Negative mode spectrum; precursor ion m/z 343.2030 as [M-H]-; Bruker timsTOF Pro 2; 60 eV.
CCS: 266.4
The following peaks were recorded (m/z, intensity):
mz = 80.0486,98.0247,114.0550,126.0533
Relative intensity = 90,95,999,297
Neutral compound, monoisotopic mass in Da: 344.2100
Formula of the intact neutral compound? C20H28N2O3
Which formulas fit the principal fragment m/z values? 114.0550 C5H8NO2-; 98.0247 C4H4NO2-
Molecular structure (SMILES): O=C(CN1CCCC1C(=O)O)NCC1(c2ccccc2)CCCCC1
